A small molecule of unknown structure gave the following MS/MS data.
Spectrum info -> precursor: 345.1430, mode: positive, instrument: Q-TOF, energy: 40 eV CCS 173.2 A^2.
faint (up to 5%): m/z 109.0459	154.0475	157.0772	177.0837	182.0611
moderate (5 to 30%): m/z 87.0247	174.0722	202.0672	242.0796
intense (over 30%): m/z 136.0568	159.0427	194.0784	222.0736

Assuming [M+H]+, subtracting the adduct gives 345.1430 - 1.0073 = 344.1357 Da for the neutral.
72 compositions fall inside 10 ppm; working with C16H19F3N2O3 (+2.8 ppm; RDBE 7).
Formulas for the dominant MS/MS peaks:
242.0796 C12H11F3NO+, loss of C4H9NO2
159.0427 C8H6F3+, loss of C8H14N2O3
Annotation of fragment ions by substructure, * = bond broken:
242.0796 *C1CC(=O)N(Cc2ccccc2C(F)(F)F)C1
159.0427 *Cc1ccccc1C(F)(F)F
Our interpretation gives 2-hydroxy-2-methyl-N-(5-oxo-1-{[2-(trifluoromethyl)phenyl]methyl}pyrrolidin-3-yl)propanamide (C16H19F3N2O3): O=C1CC(NC(=O)C(C)(C)O)CN1Cc1ccccc1C(F)(F)F
